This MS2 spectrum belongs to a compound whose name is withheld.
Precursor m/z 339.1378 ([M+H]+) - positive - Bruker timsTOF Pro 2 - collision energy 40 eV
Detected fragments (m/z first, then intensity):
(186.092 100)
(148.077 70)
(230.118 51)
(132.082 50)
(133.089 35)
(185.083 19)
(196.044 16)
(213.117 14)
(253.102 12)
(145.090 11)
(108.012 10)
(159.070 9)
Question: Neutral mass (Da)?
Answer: 338.1300
Question: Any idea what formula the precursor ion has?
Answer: C16H23N2O4S+
Question: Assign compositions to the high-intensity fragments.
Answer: 230.118 C14H16NO2+; 196.044 C9H10NO2S+; 186.092 C12H12NO+; 133.089 C9H11N+; 132.082 C9H10N+
Question: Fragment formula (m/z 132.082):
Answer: C9H10N+
Question: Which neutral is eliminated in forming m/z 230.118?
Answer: C2H7NO2S
Question: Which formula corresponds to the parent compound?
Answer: C16H22N2O4S
Question: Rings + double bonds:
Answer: 7
Question: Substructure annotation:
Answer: amide, sulfonamide, benzene ring
Question: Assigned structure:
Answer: CN(C)S(=O)(=O)c1ccc2c(c1)CCCN2C(=O)C1CCOC1
